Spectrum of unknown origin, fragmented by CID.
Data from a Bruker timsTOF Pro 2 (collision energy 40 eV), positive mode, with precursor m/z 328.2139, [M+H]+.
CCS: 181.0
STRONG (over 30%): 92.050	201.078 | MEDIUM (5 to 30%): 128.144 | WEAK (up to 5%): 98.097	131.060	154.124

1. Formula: C18H25N5O
2. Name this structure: 4-ethyl-N-{1-[(pyridin-2-yl)methyl]-1H-pyrazol-5-yl}azepane-1-carboxamide
3. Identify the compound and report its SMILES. CCC1CCCN(C(=O)Nc2ccnn2Cc2ccccn2)CC1
